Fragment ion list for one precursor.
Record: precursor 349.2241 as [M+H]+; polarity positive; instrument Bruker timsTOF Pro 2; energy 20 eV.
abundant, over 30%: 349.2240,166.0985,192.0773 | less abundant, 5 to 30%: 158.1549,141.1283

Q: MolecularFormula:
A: C18H28N4O3
Q: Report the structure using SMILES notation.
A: CN(C)C(=O)c1ccnc(NC(=O)NCC(C)(C)C2CCOCC2)c1
